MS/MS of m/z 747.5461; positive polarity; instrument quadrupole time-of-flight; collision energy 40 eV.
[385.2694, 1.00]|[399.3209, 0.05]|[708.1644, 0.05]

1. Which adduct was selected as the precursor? [2M+Na]+
2. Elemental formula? C19H34N6O
3. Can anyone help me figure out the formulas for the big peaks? 385.2694 C19H34N6NaO+
